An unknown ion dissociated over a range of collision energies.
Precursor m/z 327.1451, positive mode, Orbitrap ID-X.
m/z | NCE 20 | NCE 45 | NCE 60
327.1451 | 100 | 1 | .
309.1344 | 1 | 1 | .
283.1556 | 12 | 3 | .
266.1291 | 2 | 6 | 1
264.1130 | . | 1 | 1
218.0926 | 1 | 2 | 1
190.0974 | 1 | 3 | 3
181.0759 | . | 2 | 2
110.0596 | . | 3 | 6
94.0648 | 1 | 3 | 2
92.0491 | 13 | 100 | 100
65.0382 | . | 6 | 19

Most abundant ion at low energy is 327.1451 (C17H19N4O3+); at high energy it is 92.0491 (C6H6N+).
1. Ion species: [M+H]+
2. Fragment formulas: 283.1556 C16H19N4O+, 92.0491 C6H6N+
3. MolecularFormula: C17H18N4O3
4. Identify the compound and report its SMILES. O=C(NCc1ccnc(N2CCCC2=O)c1)OCc1cccnc1
